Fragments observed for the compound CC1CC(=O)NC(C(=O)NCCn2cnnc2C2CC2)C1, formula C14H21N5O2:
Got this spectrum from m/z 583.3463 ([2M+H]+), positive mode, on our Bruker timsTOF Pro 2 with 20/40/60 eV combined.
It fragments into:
strong (>30%): 292.178 [C14H22N5O2+] 183.114 [C9H15N2O2+]
medium (5-30%): 72.044 [C3H6NO+] 112.077 [C6H10NO+] 110.073 [C5H8N3+]
weak (<5%): 583.341 184.111 126.091 [C7H12NO+] 155.092
